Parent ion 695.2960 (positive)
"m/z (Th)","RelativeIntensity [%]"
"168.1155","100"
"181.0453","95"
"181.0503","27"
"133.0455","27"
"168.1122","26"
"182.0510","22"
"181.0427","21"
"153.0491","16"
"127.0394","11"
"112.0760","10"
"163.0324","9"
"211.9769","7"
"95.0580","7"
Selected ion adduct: [2M+H]+. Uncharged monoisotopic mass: 347.1445. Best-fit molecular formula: C18H19F2N3O2. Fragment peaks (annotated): 168.1122 C8H14N3O+, 153.0491 C9H7F2+, 112.0760 C6H10NO+. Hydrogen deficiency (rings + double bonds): 10. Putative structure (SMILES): C1(c2nc(C)no2)CCN(C(=O)C2CC2c2cccc(F)c2F)CC1. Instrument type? Bruker timsTOF Pro 2. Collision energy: 60 eV. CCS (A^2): 264.2.
